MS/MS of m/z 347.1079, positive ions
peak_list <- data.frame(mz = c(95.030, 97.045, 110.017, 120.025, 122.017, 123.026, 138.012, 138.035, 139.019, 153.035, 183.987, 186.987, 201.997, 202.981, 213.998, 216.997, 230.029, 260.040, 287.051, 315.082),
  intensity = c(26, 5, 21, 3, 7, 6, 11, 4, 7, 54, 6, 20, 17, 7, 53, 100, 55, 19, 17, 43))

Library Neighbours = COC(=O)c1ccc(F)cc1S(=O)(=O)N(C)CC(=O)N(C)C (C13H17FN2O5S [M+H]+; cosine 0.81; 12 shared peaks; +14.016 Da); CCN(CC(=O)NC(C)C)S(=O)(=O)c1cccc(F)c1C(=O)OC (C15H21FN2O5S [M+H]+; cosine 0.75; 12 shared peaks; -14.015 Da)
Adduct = [M+H]+
Neutral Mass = 346.0999
Candidate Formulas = C14H19FN2O5S (+2.2 ppm), C22H18O2S (-6.1 ppm), C13H20FN4O2PS (-6.5 ppm), C12H18F4N2O3S (+9.2 ppm), C10H21ClFN4O4P (+9.6 ppm); 95 CHNOPSFCl formulas within 10 ppm
Formula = C14H19FN2O5S
Fragments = 315.082 C13H16FN2O4S+, 230.029 C9H9FNO3S+, 216.997 C8H6FO4S+, 213.998 C8H5FNO3S+, 186.987 C7H4FO3S+, 153.035 C8H6FO2+, 110.017 C6H3FO+, 95.030 C6H4F+
Name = methyl 2-{ethyl[(ethylcarbamoyl)methyl]sulfamoyl}-4-fluorobenzoate
Smiles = CCNC(=O)CN(CC)S(=O)(=O)c1cc(F)ccc1C(=O)OC
Instrument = Bruker timsTOF Pro 2
Collision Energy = 20/40/60 eV combined
Ccs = 170.2
